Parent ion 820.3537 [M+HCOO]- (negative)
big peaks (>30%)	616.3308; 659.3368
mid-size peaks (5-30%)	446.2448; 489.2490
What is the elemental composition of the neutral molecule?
C40H53N7O5S2
Structure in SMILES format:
C(=O)(NC(CCC(Cc1ccccc1)NC(=O)C(CCN1CCOCC1)NC(=O)N(C)Cc1csc(C(C)C)n1)Cc1ccccc1)OCc1cncs1
What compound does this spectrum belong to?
Cobicistat
Which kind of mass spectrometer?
Orbitrap ID-X
Collision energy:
NCE 20
